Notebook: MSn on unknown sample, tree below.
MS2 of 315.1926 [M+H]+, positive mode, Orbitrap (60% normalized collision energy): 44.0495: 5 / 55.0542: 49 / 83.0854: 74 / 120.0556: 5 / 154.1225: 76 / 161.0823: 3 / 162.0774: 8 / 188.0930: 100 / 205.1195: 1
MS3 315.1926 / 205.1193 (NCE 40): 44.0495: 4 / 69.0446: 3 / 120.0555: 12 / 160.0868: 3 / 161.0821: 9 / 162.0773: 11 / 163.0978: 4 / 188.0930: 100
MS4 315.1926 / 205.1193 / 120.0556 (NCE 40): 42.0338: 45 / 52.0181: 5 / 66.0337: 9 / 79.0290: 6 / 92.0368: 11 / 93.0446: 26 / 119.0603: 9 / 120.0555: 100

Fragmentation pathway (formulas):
C16H23N6O+, minus C7H10O gives C9H13N6+, minus C3H7N3 gives C6H6N3+
formula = C16H22N6O
smiles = c1cc(-n2cccn2)nnc1NCCNC(=O)C1CCCCC1
name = N-(2-((6-(1H-pyrazol-1-yl)pyridazin-3-yl)amino)ethyl)cyclohexanecarboxamide
